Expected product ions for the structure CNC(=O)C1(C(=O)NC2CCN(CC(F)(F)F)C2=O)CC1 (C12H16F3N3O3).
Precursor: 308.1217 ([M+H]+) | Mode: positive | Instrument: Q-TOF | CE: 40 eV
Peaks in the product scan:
**Major [above 30% of base peak]** 126.056, 146.042, 166.048 [C6H7F3NO+]
**Moderate [5-30%]** 69.034 [C4H5O+], 97.029, 110.022 [C3H3F3N+], 112.038 [C5H6NO2+], 125.071 [C6H9N2O+], 138.053 [C5H7F3N+], 181.059 [C6H8F3N2O+], 209.054 [C7H8F3N2O2+]
**Minor [below 5%]** 94.029 [C5H4NO+], 96.045, 118.047 [C5H6F2N+], 183.074 [C6H10F3N2O+], 290.112 [C12H15F3N3O2+]
Ion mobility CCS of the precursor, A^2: 165.2
